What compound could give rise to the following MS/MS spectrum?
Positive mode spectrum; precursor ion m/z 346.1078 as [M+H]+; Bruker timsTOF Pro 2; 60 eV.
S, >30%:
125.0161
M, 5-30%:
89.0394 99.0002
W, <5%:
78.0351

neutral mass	345.0993
formula	C16H16ClN5O2
groups	alcohol; benzene ring; pyridine; aryl chloride
smiles	OC(COCc1ccc(Cl)cc1)Cn1nnnc1-c1ccccn1
